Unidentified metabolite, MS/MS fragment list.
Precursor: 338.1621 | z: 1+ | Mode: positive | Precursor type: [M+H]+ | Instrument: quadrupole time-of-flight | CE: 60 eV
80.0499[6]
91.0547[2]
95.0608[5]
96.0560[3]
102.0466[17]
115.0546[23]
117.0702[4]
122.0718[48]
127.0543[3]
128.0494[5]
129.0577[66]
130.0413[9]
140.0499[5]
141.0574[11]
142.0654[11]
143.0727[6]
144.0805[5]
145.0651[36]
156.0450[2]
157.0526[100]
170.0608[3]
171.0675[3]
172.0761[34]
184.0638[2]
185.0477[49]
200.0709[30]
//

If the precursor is [M+H]+, then M = 338.1621 - 1.0073 = 337.1548 Da.
36 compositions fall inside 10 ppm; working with C18H19N5O2 (+2.8 ppm; RDBE 12).
The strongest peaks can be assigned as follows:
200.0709 C12H10NO2+, loss of C6H10N4
172.0761 C11H10NO+, loss of C7H10N4O
143.0727 C10H9N+, loss of C8H11N4O2
142.0654 C10H8N+, loss of C8H12N4O2
141.0574 C10H7N+, loss of C8H13N4O2
130.0413 C7H4N3+, loss of C11H16N2O2
129.0577 C9H7N+, loss of C9H13N4O2
128.0494 C9H6N+, loss of C9H14N4O2
122.0718 C6H8N3+, loss of C12H12N2O2
Candidate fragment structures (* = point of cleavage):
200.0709 *C(=O)c1c[nH]cc1-c1cccc(OC)c1
172.0761 *c1c[nH]cc1-c1cccc(OC)c1
143.0727 *c1cccc(-c2c[nH]cc2*)c1
142.0654 *c1cccc(-c2c[nH]cc2*)c1
Annotation: COc1cccc(-c2c[nH]cc2C(=O)NCCNc2ncccn2)c1, C18H19N5O2
